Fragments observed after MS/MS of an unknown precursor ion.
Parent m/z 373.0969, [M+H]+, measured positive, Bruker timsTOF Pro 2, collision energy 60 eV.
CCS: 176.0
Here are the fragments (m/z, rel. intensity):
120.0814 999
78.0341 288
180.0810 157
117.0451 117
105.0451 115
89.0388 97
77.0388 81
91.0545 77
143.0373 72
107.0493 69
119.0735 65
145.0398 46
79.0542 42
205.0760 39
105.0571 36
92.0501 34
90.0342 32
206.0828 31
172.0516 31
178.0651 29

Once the [M+H]+ adduct is accounted for, M = 373.0969 - 1.0073 = 372.0896 Da.
Mass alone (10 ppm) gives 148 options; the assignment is C17H16N4O4S, error +1.1 ppm, RDBE 12.
With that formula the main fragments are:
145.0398 C8H5N2O+, loss of C9H12N2O3S
117.0451 C7H5N2+, loss of C10H12N2O4S
91.0545 C7H7+, loss of C10H10N4O4S; benzyl/tropylium
89.0388 C7H5+, loss of C10H12N4O4S
79.0542 C6H7+, loss of C11H10N4O4S
78.0341 C5H4N+, loss of C12H13N3O4S
77.0388 C6H5+, loss of C11H12N4O4S; phenyl
Structural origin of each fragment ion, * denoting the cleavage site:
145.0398 *c1cc(-c2ccccn2)no1
91.0545 *Cc1ccc(*)cc1
89.0388 *Cc1ccc(*)cc1
79.0542 *c1ccc(*)cc1
Taken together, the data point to CNS(=O)(=O)c1ccc(CNC(=O)c2cc(-c3ccccn3)no2)cc1 (C17H16N4O4S).
